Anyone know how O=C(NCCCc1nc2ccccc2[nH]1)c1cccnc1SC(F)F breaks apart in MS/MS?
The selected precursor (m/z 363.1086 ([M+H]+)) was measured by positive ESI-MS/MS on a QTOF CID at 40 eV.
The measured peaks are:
- s [above 30% of base peak]: 159.0924
- m [5-30%]: 187.9986
- w [below 5%]: 131.0609, 138.0015, 313.1128
